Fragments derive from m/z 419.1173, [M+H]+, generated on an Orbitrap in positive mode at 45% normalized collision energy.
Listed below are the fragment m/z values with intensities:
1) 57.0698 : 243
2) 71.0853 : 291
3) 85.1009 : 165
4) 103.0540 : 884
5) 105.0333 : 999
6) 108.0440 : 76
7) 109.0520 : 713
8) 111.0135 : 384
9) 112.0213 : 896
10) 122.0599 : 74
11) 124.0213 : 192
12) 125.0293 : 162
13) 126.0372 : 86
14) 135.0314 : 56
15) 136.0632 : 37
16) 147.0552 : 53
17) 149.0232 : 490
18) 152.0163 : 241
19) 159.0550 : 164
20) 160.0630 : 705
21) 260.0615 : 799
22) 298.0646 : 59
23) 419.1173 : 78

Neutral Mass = 418.1100
Precursor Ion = C22H19N4O3S+
Fragments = 260.0615 C13H12N2O2S+, 160.0630 C9H8N2O+, 112.0213 C5H6NS+, 109.0520 C6H7NO+, 105.0333 C7H5O+
Formula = C22H18N4O3S
Name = N-{4-[(5-PHENYL-1,3,4-OXADIAZOL-2-YL)METHOXY]PHENYL}-2-(PYRIDIN-4-YLSULFANYL)ACETAMIDE
Smiles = O=C(CSc1ccncc1)Nc1ccc(OCc2nnc(-c3ccccc3)o2)cc1
